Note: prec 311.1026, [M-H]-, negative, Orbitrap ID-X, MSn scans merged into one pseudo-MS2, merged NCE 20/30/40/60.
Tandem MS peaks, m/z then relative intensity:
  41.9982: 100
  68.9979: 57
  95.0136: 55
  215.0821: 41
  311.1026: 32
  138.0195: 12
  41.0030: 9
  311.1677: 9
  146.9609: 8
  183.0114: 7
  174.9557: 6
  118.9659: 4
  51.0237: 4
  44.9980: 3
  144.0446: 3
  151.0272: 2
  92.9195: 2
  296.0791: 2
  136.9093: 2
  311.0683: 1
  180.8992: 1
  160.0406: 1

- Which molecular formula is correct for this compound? C17H16N2O4
- Major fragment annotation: 215.0821 C12H11N2O2-; 95.0136 C5H3O2-; 41.9982 CNO-
- Which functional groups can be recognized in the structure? amide; methoxy; benzene ring; indole
- SMILES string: C(=O)(NCCc1c[nH]c2ccc(OC)cc12)c1cc(=O)cco1
- Identified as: Piromelatine
